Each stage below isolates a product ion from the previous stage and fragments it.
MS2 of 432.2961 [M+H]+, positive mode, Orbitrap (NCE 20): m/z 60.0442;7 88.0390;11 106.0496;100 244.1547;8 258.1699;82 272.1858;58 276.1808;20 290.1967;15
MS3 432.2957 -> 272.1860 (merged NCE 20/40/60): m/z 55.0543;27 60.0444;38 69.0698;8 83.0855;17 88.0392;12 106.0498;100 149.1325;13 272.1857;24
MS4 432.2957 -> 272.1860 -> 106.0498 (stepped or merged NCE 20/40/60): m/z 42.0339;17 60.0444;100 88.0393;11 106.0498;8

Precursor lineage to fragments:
C22H42NO7+ -(C8H16O3)-> C14H26NO4+ -(C11H18O)-> C3H8NO3+
- What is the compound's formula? C22H41NO7
- Likely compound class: Organic acids and derivatives > Carboxylic acids and derivatives > Amino acids, peptides, and analogues
- Putative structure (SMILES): C(CO)(NC(=O)CC(CCCCC(C)C)OC(=O)CC(O)CCC(C)CC)C(=O)O
